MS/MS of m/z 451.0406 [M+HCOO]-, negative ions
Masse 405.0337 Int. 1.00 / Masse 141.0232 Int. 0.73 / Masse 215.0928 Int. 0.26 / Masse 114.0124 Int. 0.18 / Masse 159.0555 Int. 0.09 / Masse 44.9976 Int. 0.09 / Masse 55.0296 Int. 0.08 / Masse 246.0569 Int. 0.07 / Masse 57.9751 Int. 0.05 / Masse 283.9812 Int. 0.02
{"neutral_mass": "406.0422", "candidate_formulas": "C18H16Cl2N4OS (+0.5 ppm), C20H13ClF2O5 (+1.1 ppm), C11H17F2N2O8PS (+3.1 ppm); 140 CHNOPSFCl formulas within 5 ppm", "formula": "C18H16Cl2N4OS", "precursor_ion": "C19H17Cl2N4O3S-", "groups": "amide, thioether, benzene ring, aryl chloride", "smiles": "Cn1c(CNC(=O)c2ccccc2)nnc1SCc1ccc(Cl)c(Cl)c1", "instrument": "Orbitrap ID-X", "collision_energy": "stepped or merged NCE 15/20/60"}
